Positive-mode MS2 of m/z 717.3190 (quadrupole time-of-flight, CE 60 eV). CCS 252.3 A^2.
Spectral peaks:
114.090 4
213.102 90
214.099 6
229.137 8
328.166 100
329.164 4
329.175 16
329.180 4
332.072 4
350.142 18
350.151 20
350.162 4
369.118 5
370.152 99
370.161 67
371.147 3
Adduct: [2M+Na]+
Neutral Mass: 347.1645
Formula: C18H22FN3O3
Fragments: 213.102 C13H13N2O+, 114.090 C6H12NO+
Smiles: N#Cc1cccc(OCCN2CC(F)CC2C(=O)N2CCOCC2)c1
